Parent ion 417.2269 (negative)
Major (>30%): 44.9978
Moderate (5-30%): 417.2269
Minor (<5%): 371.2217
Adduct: [M+HCOO]-
Formula: C23H32O4
Fragments: 44.9978 CHO2-
Smiles: C1CC2(C)C(C3=CC(=O)OC3)CCC2(O)C2CC=C3CC(O)CCC3(C)C12
Name: Xysmalogenin
Reported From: Periploca sepium, Gomphocarpus sinaicus, Asclepias syriaca and 1 more
Instrument: Orbitrap ID-X
Collision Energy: stepped or merged NCE 15/20/60
